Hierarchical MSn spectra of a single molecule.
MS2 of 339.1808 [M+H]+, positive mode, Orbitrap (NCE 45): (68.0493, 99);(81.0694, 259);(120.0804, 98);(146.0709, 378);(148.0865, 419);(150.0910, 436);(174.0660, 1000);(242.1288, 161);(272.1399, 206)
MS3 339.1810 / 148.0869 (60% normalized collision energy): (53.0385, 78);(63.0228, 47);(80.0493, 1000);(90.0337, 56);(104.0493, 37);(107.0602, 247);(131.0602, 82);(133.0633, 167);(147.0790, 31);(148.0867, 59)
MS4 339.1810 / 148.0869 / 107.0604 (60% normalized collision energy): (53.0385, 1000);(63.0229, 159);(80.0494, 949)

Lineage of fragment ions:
C19H23N4O2+, minus C11H13NO2 gives C8H10N3+, minus C2H3N gives C6H7N2+
formula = C19H22N4O2
smiles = C1COCCC1(CC(=O)Nc1ccc2nc(C)[nH]c2c1)n1cccc1
